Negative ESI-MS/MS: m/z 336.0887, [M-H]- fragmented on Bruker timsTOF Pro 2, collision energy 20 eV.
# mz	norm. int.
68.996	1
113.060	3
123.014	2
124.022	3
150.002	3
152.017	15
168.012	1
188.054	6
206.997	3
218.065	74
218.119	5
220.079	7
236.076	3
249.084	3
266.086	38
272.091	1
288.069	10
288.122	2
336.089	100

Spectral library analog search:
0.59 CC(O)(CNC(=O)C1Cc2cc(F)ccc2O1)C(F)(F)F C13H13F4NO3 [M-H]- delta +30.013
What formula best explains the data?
C14H18F3NO3S
Can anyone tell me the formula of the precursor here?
C14H17F3NO3S-
Annotation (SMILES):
C1CC(CO)(CNc2ccccc2S(=O)C(F)(F)F)CCO1
